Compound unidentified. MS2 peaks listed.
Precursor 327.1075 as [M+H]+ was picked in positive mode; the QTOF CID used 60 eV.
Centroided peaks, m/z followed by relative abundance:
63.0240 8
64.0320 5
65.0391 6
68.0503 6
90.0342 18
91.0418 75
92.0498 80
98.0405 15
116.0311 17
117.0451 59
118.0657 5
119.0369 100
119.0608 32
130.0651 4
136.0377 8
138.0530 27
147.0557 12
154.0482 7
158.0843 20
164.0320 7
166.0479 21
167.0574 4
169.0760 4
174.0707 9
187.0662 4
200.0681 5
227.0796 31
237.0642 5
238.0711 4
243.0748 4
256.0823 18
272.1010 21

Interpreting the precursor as [M+H]+ gives M = 327.1075 - 1.0073, i.e. 326.1002 Da.
64 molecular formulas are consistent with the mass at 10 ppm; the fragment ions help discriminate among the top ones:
C14H16F2N4OS -3.3 ppm, 99%
C14H13F3N4O2 +3.6 ppm, 100%
C12H18N6OS2 +5.7 ppm, 98%
Both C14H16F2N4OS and C14H13F3N4O2 rationalize the MS/MS pattern to the same extent, and the correct formula is C14H13F3N4O2 (+3.6 ppm, RDBE 9).
Here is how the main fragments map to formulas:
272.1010 C12H13F3N3O+, loss of C2HNO
166.0479 C6H7F3NO+, loss of C8H7N3O
147.0557 C8H7N2O+, loss of C6H7F3N2O
138.0530 C5H7F3N+, loss of C9H7N3O2
119.0608 C7H7N2+, loss of C7H7F3N2O2
117.0451 C7H5N2+, loss of C7H9F3N2O2
116.0311 C5H4F2N+, loss of C9H10FN3O2
In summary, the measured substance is NC(=O)C1CN(C(=O)c2ccc3cncn3c2)CC1C(F)(F)F, of composition C14H13F3N4O2.
